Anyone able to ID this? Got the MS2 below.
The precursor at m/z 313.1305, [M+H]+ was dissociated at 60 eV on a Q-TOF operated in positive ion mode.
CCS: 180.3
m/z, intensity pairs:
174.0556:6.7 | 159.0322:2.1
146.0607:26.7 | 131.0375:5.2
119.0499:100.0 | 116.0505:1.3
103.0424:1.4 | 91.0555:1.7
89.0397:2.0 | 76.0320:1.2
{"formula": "C16H16N4O3", "groups": "amide, methoxy, benzene ring, indole", "smiles": "COc1ccc2[nH]c(C(=O)NCc3nnc(C4CC4)o3)cc2c1"}
